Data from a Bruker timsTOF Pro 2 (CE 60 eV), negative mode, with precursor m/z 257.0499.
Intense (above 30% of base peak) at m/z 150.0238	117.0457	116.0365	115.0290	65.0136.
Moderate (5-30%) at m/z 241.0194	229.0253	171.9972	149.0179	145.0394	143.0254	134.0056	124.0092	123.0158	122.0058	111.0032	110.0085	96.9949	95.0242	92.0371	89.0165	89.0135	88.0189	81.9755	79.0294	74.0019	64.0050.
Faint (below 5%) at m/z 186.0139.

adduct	[M-H]-
candidate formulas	C12H10N4OS (-1.4 ppm), C14H11ClN2O (+4.6 ppm), C9H16F2O2S2 (+4.6 ppm); 31 CHNOPSFCl formulas within 10 ppm
formula	C12H10N4OS
fragments	149.0179 C7H5N2S-; 122.0058 C6H4NS-; 79.0294 C4H3N2-
groups	amide; nitrile; thiophene
smiles	Cc1sc(NC(=O)c2cnccn2)c(C#N)c1C
